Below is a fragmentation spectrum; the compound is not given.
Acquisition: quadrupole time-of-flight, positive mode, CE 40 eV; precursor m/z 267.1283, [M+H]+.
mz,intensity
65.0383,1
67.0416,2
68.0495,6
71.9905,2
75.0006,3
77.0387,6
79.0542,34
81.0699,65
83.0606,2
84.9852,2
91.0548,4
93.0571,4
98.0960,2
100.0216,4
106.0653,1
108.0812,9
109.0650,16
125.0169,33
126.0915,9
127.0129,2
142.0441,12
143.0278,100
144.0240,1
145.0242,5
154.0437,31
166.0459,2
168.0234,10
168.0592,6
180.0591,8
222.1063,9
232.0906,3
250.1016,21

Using [M+H]+, the arithmetic 267.1283 - 1.0073 gives 266.1210 Da for M.
Note: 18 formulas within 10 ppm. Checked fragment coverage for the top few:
C9H19FN4O2S -0.9 ppm, 71%
C10H23N2O2PS -2.9 ppm, 64%
C12H18N4OS +3.3 ppm, 97%
C11H20ClFN2O2 +4.8 ppm, 71%
C10H20FN2O3P +5.5 ppm, 63%
Top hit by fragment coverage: C12H18N4OS [+3.3 ppm, RDBE 6]
Top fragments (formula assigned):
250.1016 C12H16N3OS+, loss of ammonia (H3N)
154.0437 C6H8N3S+, loss of C6H11NO
142.0441 C5H8N3S+, loss of C7H11NO
125.0169 C5H5N2S+, loss of C7H14N2O
109.0650 C7H9O+, loss of C5H10N4S
81.0699 C6H9+, loss of C6H10N4OS
79.0542 C6H7+, loss of C6H12N4OS
Fragment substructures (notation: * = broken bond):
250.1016 *C(=O)C1CCC(C)N(c2nnc(C3CC3)s2)C1
154.0437 *CN(*)c1nnc(C2CC2)s1
142.0441 *N(*)c1nnc(C2CC2)s1
125.0169 *c1nnc(C2CC2)s1
Compound: CC1CCC(C(N)=O)CN1c1nnc(C2CC2)s1; Formula: C12H18N4OS
